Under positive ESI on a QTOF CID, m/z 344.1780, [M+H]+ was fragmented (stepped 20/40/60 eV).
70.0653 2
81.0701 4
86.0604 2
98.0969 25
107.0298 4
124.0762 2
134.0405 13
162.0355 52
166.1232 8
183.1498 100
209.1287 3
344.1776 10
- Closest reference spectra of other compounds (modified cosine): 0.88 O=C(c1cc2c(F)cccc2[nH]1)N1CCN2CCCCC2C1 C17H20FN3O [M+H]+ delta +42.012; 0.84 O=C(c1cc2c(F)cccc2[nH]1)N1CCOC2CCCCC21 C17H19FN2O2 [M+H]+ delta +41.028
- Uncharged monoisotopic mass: 343.1696
- Which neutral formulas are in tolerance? C17H27FNO3P (-1.6 ppm), C11H21N9O4 (-2.7 ppm), C13H30ClN3O3S (+3.2 ppm), C19H22FN3O2 (+3.3 ppm), C11H26FN5O4S (+5.2 ppm); 43 CHNOPSFCl formulas within 10 ppm
- Candidate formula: C19H22FN3O2
- Determine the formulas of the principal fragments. 183.1498 C10H19N2O+; 162.0355 C9H5FNO+; 98.0969 C6H12N+
- Functional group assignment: amide; lactam; benzene ring; indole; aryl fluoride
- Any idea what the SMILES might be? [nH]1cc(C(=O)N2CCCC(N3CCCC3=O)CC2)c2c(F)cccc12
- Best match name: 1-[1-(4-fluoro-1H-indole-3-carbonyl)azepan-4-yl]pyrrolidin-2-one
